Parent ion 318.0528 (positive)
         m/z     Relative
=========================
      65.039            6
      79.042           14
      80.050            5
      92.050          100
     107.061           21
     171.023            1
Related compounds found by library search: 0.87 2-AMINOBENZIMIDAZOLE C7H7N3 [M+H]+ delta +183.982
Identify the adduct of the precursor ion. [M+H]+
What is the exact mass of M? 317.0446
Formula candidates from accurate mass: C9H18Cl2N3O3P (-2.4 ppm), C12H10F3N3O2S (+3.0 ppm), C12H13F2N3OS2 (-4.1 ppm), C9H14F3N3O2S2 (-7.7 ppm), C8H13ClFN3O7 (+9.2 ppm); 75 CHNOPSFCl formulas within 10 ppm
Molecular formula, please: C12H10F3N3O2S
Annotated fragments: 107.061 C6H7N2+, 92.050 C6H6N+, 80.050 C5H6N+, 79.042 C5H5N+
Which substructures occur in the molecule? sulfonamide, pyridine, trifluoromethyl
Tentative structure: O=S(=O)(NCc1cccnc1)c1ccc(C(F)(F)F)cn1
Instrument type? Bruker timsTOF Pro 2
Collision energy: 40 eV
CCS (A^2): 171.4
